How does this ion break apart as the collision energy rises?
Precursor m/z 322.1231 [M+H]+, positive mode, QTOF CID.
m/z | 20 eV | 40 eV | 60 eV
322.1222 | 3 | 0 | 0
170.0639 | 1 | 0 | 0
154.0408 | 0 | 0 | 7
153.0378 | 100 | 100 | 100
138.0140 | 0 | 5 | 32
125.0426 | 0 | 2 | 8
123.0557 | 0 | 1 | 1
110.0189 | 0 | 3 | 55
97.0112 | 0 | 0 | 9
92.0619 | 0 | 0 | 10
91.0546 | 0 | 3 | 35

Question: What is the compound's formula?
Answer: C15H19N3O3S
Question: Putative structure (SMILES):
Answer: CCc1sc(C(=O)NC2(c3ncon3)CCOCC2)cc1C
Question: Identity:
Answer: 5-ethyl-4-methyl-N-[4-(1,2,4-oxadiazol-3-yl)oxan-4-yl]thiophene-2-carboxamide
